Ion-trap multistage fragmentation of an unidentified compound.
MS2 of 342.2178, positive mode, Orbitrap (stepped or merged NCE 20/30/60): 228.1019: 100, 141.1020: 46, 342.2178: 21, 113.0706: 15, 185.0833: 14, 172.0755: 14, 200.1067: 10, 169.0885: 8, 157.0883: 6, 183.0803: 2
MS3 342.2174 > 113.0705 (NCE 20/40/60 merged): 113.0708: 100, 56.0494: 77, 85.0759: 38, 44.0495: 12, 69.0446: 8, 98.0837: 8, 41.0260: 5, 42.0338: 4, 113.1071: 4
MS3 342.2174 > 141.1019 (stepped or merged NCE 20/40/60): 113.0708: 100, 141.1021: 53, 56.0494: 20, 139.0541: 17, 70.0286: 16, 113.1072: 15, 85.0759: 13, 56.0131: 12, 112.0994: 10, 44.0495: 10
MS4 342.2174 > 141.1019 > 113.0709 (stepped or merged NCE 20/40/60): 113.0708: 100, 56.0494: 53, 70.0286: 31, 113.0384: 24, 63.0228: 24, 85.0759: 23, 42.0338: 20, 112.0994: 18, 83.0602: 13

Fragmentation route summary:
C20H28N3O2+ -(C15H19NO)-> C5H9N2O+
C20H28N3O2+ -(C13H15NO)-> C7H13N2O+ -(C2H4)-> C5H9N2O+
1. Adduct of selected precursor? [M+H]+
2. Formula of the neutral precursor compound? C20H27N3O2
3. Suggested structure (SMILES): CCn1cc(-c2ccc(OC)cc2)cc1C(=O)N1CCCN(C)CC1
4. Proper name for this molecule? 1-[1-ETHYL-4-(4-METHOXYPHENYL)-1H-PYRROLE-2-CARBONYL]-4-METHYL-1,4-DIAZEPANE
